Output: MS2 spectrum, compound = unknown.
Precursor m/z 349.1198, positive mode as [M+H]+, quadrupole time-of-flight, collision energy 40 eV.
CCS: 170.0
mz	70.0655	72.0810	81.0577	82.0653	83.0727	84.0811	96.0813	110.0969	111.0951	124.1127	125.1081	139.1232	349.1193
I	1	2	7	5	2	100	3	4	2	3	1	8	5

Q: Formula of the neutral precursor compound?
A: C15H19F3N2O2S
Q: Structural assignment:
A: CC1CN2CCCC2CN1S(=O)(=O)c1ccccc1C(F)(F)F
